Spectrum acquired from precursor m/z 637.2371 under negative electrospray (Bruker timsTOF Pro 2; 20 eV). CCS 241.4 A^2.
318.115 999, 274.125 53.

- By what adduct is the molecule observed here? [2M-H]-
- Chemical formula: C17H18FNO4
- Substructure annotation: carboxylic acid, amide, benzene ring, furan, aryl fluoride
- Propose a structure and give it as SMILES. c1ccc(CC(C)C(=O)NCc2cc(C)c(C(=O)O)o2)cc1F
- What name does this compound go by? 5-({2-[(3-fluorophenyl)methyl]propanamido}methyl)-3-methylfuran-2-carboxylic acid
